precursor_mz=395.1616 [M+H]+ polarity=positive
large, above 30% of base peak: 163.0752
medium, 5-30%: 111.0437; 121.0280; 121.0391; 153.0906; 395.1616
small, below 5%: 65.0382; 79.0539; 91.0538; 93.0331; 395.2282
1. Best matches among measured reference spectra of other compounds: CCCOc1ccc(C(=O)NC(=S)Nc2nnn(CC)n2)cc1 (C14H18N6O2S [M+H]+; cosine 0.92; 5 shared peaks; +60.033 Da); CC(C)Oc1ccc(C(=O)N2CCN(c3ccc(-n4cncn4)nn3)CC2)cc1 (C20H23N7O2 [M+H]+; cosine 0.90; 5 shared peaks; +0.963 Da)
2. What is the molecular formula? C22H22N2O5
3. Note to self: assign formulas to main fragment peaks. 163.0752 C10H11O2+, 121.0280 C7H5O2+, 65.0382 C5H5+
4. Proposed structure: CCCOc1cccc(C(=O)Nc2cc(NC(=O)c3ccco3)ccc2OC)c1
5. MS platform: Orbitrap ID-X
6. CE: NCE 20/30/60 merged
